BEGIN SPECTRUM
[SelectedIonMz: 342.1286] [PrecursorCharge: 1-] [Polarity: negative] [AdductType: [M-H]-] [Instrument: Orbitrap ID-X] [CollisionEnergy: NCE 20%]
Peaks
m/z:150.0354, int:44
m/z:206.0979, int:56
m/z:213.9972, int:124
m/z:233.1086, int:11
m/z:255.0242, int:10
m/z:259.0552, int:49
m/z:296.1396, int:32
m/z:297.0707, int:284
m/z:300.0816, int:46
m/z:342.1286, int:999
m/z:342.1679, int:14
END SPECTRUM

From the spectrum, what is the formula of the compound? C15H22FN3O3S. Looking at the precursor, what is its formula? C15H21FN3O3S-. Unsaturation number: 6. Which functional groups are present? amide, aniline nitrogen, sulfonamide, benzene ring, aryl fluoride. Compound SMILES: CC1CC(NS(=O)(=O)c2cc(F)ccc2NCC(=O)N(C)C)C1.
